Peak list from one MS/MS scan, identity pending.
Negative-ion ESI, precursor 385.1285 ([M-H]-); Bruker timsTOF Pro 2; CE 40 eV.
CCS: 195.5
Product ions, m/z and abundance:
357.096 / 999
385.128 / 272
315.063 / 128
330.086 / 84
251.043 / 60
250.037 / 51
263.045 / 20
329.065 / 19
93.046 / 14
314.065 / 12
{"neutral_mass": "386.1354", "precursor_ion": "C20H16F3N4O-", "fragments": "357.096 C18H12F3N4O-, 330.086 C17H11F3N3O-, 315.063 C16H8F3N3O-", "neutral_losses": "C2H4 (ethylene) to 357.096", "formula": "C20H17F3N4O", "rdbe": "13", "groups": "benzene ring; pyrazole; pyrimidine; trifluoromethyl", "smiles": "O=c1c2ccc(C(F)(F)F)cc2nc2n1CCC2=Cc1ccnn1C1CCC1"}
